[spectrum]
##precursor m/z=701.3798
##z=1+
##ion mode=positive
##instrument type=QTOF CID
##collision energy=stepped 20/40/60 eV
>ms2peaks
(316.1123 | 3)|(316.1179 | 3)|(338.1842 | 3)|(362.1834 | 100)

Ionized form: [2M+Na]+. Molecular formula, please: C20H25N3O2. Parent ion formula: C40H50N6NaO4+.
